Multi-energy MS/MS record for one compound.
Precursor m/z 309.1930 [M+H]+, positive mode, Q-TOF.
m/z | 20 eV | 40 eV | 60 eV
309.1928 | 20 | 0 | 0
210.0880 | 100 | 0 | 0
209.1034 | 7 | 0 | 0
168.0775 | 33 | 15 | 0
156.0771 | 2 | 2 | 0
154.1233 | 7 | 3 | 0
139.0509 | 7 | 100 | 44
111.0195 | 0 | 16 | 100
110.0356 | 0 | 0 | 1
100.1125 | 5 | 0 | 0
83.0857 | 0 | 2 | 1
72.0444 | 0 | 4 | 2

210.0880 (C9H12N3O3+) dominates at low energy and 111.0195 (C4H3N2O2+) at high energy.
- Note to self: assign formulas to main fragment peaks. 210.0880 C9H12N3O3+; 168.0775 C7H10N3O2+; 139.0509 C6H7N2O2+; 111.0195 C4H3N2O2+
- So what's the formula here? C15H24N4O3
- Deduced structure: CCOc1cc(C(=O)NCCC(=O)NC2CCCCC2)n[nH]1
